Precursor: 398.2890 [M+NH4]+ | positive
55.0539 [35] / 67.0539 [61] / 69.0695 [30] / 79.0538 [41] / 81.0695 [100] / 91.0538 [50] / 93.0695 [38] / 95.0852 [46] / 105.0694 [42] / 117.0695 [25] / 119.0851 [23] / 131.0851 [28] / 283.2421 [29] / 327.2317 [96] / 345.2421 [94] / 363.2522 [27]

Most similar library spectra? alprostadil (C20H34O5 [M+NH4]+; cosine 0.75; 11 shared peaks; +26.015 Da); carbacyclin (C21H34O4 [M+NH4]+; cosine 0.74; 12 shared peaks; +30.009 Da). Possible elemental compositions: C17H37ClN4O3 (-0.6 ppm), C23H37FOS (+0.7 ppm), C22H36O5 (-2.9 ppm), C18H32F4N4 (-3.0 ppm), C20H35F3O3 (+3.5 ppm); 13 CHNOPSFCl formulas within 5 ppm. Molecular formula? C22H36O5. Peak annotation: 345.2421 C22H33O3+; 327.2317 C22H31O2+; 81.0695 C6H9+. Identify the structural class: Lipids and lipid-like molecules > Fatty Acyls > Fatty acids and conjugates. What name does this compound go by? Limaprost. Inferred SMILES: C(=CC(O)CC(C)CCCC)C1C(O)CC(=O)C1CCCCC=CC(=O)O. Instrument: Orbitrap ID-X. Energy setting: stepped or merged NCE 15/20/60.
